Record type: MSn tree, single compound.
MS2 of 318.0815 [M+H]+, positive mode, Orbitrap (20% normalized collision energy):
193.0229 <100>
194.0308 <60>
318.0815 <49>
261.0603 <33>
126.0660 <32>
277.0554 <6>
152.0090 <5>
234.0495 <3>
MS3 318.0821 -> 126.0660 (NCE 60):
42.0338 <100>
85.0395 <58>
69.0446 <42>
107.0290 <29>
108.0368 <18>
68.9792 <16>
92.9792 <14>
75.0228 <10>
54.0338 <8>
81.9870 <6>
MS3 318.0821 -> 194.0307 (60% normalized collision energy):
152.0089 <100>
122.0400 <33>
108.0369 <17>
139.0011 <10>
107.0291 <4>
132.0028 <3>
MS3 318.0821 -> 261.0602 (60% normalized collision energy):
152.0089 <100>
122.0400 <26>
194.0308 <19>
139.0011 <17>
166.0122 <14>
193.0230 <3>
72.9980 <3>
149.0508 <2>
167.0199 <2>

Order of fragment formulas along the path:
C14H13FN5OS+ -(C9H5FN2S)-> C5H8N3O+
C14H13FN5OS+ -(C5H6N3O)-> C9H7FN2S+
FORMULA	C14H12FN5OS
CLASS	Azoles / Thiazoles
SMILES	CC(=NNc1nc(-c2ccc(F)cc2)cs1)c1nonc1C
